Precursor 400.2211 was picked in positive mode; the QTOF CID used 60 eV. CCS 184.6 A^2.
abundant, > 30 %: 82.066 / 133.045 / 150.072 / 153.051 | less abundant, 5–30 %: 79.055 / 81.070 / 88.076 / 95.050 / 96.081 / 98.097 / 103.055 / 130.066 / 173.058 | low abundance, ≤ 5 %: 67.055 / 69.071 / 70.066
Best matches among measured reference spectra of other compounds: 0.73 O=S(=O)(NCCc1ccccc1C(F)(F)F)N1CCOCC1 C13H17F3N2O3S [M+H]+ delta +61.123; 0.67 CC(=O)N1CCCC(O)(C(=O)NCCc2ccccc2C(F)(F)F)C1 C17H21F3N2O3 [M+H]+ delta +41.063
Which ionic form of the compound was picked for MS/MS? [M+H]+
Which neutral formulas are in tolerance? C15H26FN9O3 (-1.1 ppm), C20H28F3N3O2 (+1.2 ppm), C23H30FN3S (-1.6 ppm), C13H31FN7O4P (-5.2 ppm), C15H29N9O2S (-6.7 ppm); 64 CHNOPSFCl formulas within 10 ppm
Which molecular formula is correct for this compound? C20H28F3N3O2
Key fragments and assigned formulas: 153.051 C9H7F2+; 150.072 C9H9FN+; 133.045 C9H6F+
SMILES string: FC(F)(F)c1ccccc1C(C)NC(=O)N1CCC(C)(N2CCOCC2)CC1
